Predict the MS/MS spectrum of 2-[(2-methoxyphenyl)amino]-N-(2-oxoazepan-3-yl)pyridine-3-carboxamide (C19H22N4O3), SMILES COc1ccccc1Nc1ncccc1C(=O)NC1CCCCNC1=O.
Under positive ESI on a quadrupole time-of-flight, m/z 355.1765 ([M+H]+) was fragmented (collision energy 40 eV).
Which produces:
m/z 184.064; intensity 8; annotation C11H8N2O+
m/z 212.059; intensity 100; annotation C12H8N2O2+
m/z 227.082; intensity 75; annotation C13H11N2O2+
m/z 244.109; intensity 4; annotation C13H14N3O2+
Ion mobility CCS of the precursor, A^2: 190.7
